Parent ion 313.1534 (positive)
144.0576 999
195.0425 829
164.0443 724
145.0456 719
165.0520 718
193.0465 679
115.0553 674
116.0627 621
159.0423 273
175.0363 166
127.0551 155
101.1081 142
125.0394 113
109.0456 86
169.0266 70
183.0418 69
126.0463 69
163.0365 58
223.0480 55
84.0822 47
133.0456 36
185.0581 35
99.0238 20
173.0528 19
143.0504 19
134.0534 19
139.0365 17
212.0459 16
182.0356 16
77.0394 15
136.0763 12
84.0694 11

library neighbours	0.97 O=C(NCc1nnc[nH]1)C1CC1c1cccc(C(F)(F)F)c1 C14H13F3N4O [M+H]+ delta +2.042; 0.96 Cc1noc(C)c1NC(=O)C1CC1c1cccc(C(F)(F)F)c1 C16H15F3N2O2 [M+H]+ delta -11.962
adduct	[M+H]+
neutral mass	312.1449
candidate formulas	C13H29ClN2S2 (+0.2 ppm), C16H19F3N2O (+3.8 ppm), C11H20N8OS (-6.3 ppm); 37 CHNOPSFCl formulas within 10 ppm
formula	C16H19F3N2O
precursor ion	C16H20F3N2O+
fragments	195.0425 C11H6F3+; 193.0465 C11H7F2O+; 144.0576 C10H8O+
smiles	CC1CNCCN1C(=O)C1CC1c1cccc(C(F)(F)F)c1
instrument	Bruker timsTOF Pro 2
collision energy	60 eV
